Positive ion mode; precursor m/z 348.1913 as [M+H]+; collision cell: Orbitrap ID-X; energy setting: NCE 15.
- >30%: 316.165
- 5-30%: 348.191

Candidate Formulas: C14H29F3NO3P (+0.9 ppm), C13H26ClN7O2 (+1.1 ppm), C18H25N3O4 (-1.4 ppm), C9H24F3N9S (+3.7 ppm), C13H28F3N3O2S (-4.1 ppm); 19 CHNOPSFCl formulas within 5 ppm
Formula: C18H25N3O4
Fragments: 316.165 C17H22N3O3+
Groups: amide, methoxy, benzene ring, pyrimidine
Smiles: CCCCCn1c(=O)[nH]c2cc(C(=O)NCCCOC)ccc2c1=O
Name: N-(3-methoxypropyl)-2,4-dioxo-3-pentyl-1,2,3,4-tetrahydroquinazoline-7-carboxamide
